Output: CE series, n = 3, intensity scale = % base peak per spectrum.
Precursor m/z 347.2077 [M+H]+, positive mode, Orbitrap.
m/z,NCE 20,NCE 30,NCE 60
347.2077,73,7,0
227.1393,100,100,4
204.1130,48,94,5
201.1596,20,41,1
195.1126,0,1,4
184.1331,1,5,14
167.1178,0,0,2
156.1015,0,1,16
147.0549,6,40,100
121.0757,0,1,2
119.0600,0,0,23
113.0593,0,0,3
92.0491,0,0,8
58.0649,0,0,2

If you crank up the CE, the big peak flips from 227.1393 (C11H19N2O3+) to 147.0549 (C8H7N2O+).
formula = C18H26N4O3
smiles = [nH]1c(C(=O)NCCCN2CCC(C(=O)OC)CC2)cc2c1ccn2C
